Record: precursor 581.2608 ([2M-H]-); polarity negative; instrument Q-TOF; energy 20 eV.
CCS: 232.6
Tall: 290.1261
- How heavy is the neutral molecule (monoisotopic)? 291.1331
- Which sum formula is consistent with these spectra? C13H17N5O3
